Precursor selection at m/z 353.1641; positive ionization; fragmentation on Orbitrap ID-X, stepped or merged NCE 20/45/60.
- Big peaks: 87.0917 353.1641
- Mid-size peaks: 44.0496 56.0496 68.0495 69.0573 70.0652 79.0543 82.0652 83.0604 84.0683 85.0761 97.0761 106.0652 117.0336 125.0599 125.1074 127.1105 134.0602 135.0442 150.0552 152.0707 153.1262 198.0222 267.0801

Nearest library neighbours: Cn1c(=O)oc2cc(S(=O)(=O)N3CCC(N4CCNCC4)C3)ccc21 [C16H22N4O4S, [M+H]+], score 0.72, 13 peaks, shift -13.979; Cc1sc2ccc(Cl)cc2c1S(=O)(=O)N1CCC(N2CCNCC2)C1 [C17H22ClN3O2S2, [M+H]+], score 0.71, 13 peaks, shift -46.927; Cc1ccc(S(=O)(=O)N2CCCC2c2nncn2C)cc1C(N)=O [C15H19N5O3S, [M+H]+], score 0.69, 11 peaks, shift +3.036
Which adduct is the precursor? [M+H]+
Which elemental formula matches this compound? C16H24N4O3S
What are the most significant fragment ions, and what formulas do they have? 198.0222 C8H8NO3S+; 153.1262 C8H15N3+; 134.0602 C8H8NO+; 125.1074 C7H13N2+; 106.0652 C7H8N+; 87.0917 C4H11N2+; 84.0683 C4H8N2+; 68.0495 C4H6N+
Which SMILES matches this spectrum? Cc1ccc(S(=O)(=O)N2CCC(N3CCNCC3)C2)cc1C(N)=O
